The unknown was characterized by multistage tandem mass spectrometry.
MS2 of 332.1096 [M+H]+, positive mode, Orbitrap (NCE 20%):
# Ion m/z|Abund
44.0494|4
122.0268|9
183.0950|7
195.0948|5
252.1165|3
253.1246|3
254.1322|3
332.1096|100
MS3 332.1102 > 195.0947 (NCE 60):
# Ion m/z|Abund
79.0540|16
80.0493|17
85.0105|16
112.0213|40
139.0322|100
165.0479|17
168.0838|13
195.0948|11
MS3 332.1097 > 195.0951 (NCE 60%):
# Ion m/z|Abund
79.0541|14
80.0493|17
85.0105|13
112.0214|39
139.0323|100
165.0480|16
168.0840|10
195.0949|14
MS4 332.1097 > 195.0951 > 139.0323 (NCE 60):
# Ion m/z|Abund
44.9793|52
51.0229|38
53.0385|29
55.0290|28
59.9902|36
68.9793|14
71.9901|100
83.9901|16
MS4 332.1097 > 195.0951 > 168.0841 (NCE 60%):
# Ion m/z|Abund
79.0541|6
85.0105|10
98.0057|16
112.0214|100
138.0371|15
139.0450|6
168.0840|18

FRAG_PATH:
C13H22N3O3S2+ -(C3H7NO3S)-> C10H15N2S+ -(C4H8)-> C6H7N2S+
C13H22N3O3S2+ -(C3H7NO3S)-> C10H15N2S+ -(CHN)-> C9H14NS+
1. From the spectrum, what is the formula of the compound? C13H21N3O3S2
2. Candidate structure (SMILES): c12sc(NC(=O)CN(C)S(C)(=O)=O)nc1CCC(CC)C2
